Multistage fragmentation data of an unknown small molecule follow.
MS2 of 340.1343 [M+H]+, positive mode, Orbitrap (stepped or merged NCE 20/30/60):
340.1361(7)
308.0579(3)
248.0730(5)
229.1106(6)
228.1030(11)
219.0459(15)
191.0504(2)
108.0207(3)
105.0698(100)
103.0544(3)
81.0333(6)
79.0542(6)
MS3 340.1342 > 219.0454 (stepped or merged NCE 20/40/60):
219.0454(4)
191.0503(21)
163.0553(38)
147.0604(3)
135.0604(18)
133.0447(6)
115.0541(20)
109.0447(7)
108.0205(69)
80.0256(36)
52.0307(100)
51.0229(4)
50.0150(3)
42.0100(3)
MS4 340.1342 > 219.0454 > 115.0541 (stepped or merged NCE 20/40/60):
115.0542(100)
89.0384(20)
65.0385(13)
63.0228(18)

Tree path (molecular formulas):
C20H19FNO3+ -(C8H11N)-> C12H8FO3+
- Formula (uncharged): C20H18FNO3
- Compound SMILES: Cc1ccc(CNC(=O)c2ccc(COc3ccc(F)cc3)o2)cc1
